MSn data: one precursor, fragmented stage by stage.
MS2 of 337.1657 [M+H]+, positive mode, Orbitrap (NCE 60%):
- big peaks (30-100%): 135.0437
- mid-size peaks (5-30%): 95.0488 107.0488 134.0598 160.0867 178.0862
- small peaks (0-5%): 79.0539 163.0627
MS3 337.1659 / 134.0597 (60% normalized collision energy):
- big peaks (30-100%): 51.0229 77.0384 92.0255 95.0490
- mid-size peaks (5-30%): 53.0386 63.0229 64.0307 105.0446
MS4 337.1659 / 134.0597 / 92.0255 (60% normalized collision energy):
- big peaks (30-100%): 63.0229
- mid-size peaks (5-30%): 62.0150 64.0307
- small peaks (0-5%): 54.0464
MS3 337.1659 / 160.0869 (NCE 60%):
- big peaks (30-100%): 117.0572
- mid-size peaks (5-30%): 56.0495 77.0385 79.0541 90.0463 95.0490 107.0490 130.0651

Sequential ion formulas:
C19H21N4O2+, minus C11H13N3O gives C8H8NO+, minus C2H4N gives C6H4O+
C19H21N4O2+, minus C10H11NO2 gives C9H10N3+
FORMULA: C19H20N4O2
SMILES: n1c(-c2cccnc2)cc(C)n1CCNC(=O)c1ccccc1OC
